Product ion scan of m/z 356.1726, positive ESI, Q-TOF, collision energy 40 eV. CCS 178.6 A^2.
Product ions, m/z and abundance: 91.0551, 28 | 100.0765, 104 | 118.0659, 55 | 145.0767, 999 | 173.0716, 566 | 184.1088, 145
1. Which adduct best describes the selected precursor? [M+H]+
2. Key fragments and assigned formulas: 184.1088 C8H14N3O2+; 173.0716 C10H9N2O+; 145.0767 C9H9N2+
3. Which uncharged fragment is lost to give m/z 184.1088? C10H8N2O
4. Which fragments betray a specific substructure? 100.0765 = methylene-morpholinium
5. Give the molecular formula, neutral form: C18H21N5O3
6. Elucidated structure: Cc1nnc(C2CN(C(=O)Cc3nn(C)c4ccccc34)CC(C)O2)o1
